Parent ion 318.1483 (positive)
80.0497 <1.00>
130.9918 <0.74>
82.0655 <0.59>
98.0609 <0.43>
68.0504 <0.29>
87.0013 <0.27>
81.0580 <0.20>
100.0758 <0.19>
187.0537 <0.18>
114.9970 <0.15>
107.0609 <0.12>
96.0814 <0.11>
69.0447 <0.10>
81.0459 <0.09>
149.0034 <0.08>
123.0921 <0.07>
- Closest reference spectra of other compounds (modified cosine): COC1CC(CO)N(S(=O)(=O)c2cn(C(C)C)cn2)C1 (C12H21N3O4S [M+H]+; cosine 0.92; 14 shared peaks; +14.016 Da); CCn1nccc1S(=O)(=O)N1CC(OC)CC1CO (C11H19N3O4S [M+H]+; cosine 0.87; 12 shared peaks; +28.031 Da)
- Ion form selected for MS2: [M+H]+
- Formula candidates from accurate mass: C13H23N3O4S (+0.3 ppm), C11H17F2N7O2 (-0.5 ppm), C12H25ClFNO5 (+1.6 ppm); 43 CHNOPSFCl formulas within 10 ppm
- Assigned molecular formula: C13H23N3O4S
- MS2 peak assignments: 130.9918 C3H3N2O2S+; 98.0609 C5H8NO+; 82.0655 C5H8N+; 80.0497 C5H6N+; 68.0504 C4H6N+
- Connectivity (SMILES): COC1CC(CO)N(S(=O)(=O)c2cn(CC(C)C)cn2)C1
- Instrument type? Bruker timsTOF Pro 2
- Which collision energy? 60 eV
- CCS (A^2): 171.9
